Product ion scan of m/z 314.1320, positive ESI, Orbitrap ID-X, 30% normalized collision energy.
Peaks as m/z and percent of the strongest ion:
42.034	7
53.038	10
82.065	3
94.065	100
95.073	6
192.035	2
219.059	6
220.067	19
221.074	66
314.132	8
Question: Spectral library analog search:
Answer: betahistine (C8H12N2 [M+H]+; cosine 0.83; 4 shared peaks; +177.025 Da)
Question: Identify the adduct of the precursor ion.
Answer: [M+H]+
Question: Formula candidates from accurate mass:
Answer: C17H19N3OS (-0.5 ppm), C16H21ClFNO2 (+0.8 ppm), C14H20FN3O2S (-4.2 ppm), C19H20ClNO (+4.4 ppm), C12H14F3N7 (-5.0 ppm); 16 CHNOPSFCl formulas within 5 ppm
Question: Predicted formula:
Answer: C17H19N3OS
Question: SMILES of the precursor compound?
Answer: Cc1ccc(C)n1-n1c(C)nc2sc3c(c2c1=O)CCCC3
Question: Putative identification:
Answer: 3-(2,5-dimethylpyrrol-1-yl)-2-methyl-5,6,7,8-tetrahydro-[1]benzothiolo[2,3-d]pyrimidin-4-one
